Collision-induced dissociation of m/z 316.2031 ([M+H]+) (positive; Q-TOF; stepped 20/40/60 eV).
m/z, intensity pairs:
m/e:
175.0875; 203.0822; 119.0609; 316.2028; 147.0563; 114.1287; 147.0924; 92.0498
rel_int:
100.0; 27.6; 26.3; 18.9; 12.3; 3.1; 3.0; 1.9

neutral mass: 315.1947
fragments: 203.0822 C11H11N2O2+; 175.0875 C10H11N2O+; 147.0563 C8H7N2O+; 119.0609 C7H7N2+; 114.1287 C7H16N+
formula: C18H25N3O2
smiles: CCn1c(=O)n(CC(=O)N2CCCC2C(C)C)c2ccccc21
